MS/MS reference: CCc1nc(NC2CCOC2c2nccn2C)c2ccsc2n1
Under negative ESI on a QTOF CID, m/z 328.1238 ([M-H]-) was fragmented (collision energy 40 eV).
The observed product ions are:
Big peaks (>30%): 178.041,178.045. Mid-size peaks (5-30%): 81.046,216.059.
